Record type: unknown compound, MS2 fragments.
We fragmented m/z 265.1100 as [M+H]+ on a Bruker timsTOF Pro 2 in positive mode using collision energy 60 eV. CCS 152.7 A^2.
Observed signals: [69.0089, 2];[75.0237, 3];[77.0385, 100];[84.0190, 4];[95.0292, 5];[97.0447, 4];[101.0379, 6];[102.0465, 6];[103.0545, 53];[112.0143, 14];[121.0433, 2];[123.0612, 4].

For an [M+H]+ ion, the uncharged species has mass 265.1100 - 1.0073 = 264.1027 Da.
My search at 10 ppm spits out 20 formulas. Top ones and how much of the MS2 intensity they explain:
C13H17N2O2P -0.2 ppm, 86%
C12H13FN4O2 +1.8 ppm, 100%
C7H14ClFN8 +5.0 ppm, 88%
C15H12N4O +6.1 ppm, 86%
C12H16N4OS -6.7 ppm, 91%
A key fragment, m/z 112.0143, matches C3H2N3O2+ derived from C12H13FN4O2 and has no counterpart in C12H16N4OS.
Best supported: C12H13FN4O2, mass error +1.8 ppm, RDBE 8.
Fragment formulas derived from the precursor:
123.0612 C8H8F+, loss of C4H6N4O2
112.0143 C3H2N3O2+, loss of C9H12FN
103.0545 C8H7+, loss of C4H7FN4O2
101.0379 C8H5+, loss of C4H9FN4O2
97.0447 C6H6F+, loss of C6H8N4O2
95.0292 C6H4F+, loss of C6H10N4O2
77.0385 C6H5+, loss of C6H9FN4O2; phenyl
Fragment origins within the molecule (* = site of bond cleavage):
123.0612 *CCc1ccccc1F
112.0143 *C(=O)c1nc(=O)[nH][nH]1
103.0545 *CCc1ccccc1*
101.0379 *CCc1ccccc1*
Verdict: CN(CCc1ccccc1F)C(=O)c1nc(=O)[nH][nH]1 (formula C12H13FN4O2).
